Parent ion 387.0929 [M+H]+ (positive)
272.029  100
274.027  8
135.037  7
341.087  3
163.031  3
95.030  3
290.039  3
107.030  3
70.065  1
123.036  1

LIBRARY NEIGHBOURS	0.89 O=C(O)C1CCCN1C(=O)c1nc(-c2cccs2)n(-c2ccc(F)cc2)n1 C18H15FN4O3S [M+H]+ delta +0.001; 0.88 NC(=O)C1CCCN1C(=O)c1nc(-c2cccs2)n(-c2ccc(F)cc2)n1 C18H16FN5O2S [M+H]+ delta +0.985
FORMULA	C18H15FN4O3S
FRAGMENTS	341.087 C17H14FN4OS+, 274.027 C12H8N3O3S+, 272.029 C13H7FN3OS+
NEUTRAL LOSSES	CH2O2 (formic acid (or H2O + CO)) to 341.087
SMILES	O=C(c1nc(-c2cccs2)n(-c2cccc(F)c2)n1)N1CCCC1C(=O)O
INSTRUMENT	Bruker timsTOF Pro 2
COLLISION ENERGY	40 eV
CCS	188.1
